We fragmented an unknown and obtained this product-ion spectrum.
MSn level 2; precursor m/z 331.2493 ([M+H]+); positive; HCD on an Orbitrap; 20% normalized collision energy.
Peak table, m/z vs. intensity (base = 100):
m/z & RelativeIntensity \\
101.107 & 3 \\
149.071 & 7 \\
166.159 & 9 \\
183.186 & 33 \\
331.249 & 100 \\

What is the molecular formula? C19H30N4O
Molecular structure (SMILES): Cc1ccc(NC(=O)NCC2CCCN2C2CCCCC2)c(C)n1
